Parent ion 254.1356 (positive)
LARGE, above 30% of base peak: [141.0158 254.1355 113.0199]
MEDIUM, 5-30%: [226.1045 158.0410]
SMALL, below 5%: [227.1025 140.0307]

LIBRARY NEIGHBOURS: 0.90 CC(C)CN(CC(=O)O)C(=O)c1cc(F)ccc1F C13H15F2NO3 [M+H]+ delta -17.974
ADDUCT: [M+H-H2O]+
FORMULA: C14H19F2NO2
FRAGMENTS: 226.1045 C12H14F2NO+; 158.0410 C7H6F2NO+; 141.0158 C7H3F2O+; 113.0199 C6H3F2+
RDBE: 5
GROUPS: amide, alcohol, benzene ring, aryl fluoride
SMILES: CC(C)(C)C(CCO)NC(=O)c1ccc(F)c(F)c1
INSTRUMENT: Bruker timsTOF Pro 2
COLLISION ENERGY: stepped 20/40/60 eV
CCS: 153.5
